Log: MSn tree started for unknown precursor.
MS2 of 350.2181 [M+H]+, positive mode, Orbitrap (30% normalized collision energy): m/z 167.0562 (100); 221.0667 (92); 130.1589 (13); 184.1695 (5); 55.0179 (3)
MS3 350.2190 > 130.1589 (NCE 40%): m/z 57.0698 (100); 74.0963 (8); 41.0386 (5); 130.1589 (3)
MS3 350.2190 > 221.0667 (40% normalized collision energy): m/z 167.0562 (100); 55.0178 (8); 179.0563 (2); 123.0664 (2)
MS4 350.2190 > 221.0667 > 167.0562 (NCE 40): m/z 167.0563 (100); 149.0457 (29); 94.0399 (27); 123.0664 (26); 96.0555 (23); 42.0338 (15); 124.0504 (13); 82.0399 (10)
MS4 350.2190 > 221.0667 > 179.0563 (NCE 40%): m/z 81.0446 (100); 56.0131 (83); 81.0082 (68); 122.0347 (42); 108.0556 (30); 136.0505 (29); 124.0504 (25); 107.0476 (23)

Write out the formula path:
C17H28N5O3+ -(C9H8N4O3)-> C8H20N+
C17H28N5O3+ -(C8H19N)-> C9H9N4O3+ -(C3H2O)-> C6H7N4O2+
C17H28N5O3+ -(C8H19N)-> C9H9N4O3+ -(C2H2O)-> C7H7N4O2+
Provide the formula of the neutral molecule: C17H27N5O3
Annotation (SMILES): CC(C)CN(CC(C)C)C(=O)CCn1c(=O)c2[nH]cnc2n(C)c1=O
